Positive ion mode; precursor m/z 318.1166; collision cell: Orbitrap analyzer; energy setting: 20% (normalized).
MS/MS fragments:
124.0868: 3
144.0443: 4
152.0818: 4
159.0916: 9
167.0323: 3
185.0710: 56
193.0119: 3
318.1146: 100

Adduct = [M+H]+
Neutral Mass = 317.1088
Candidate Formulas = C10H25ClN3O2PS (-0.1 ppm), C12H22F3NOS2 (-0.5 ppm), C15H13F2N5O (+1.6 ppm), C12H26Cl2NO2P (+4.7 ppm); 21 CHNOPSFCl formulas within 5 ppm
Formula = C15H13F2N5O
Smiles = Cc1nn(-c2ccccc2)cc1C(=O)Nc1cnn(C(F)F)c1
